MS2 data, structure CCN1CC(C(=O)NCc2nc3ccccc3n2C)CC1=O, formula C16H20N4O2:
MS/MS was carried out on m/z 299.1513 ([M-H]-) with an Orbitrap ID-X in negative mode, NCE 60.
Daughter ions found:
medium (5–30 %): m/z 41.9984, 96.0091, 109.0172, 110.0249, 138.0562, 144.0577, 149.0597
strong (> 30 %): m/z 102.0351, 131.0618
